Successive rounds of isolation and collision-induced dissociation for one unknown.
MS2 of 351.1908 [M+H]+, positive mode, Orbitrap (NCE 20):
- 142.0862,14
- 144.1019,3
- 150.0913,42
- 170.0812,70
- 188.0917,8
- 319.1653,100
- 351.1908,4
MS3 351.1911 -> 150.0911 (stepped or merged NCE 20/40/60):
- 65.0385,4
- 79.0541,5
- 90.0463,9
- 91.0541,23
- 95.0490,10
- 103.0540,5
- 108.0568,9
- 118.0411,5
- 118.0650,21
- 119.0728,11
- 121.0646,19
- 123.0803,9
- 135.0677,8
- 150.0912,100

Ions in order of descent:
C18H27N2O5+ -(C9H15NO4)-> C9H12NO+
FORMULA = C18H26N2O5
SMILES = COc1cccc(C(CNC(=O)N2CCC(C)(C(=O)O)CC2)OC)c1
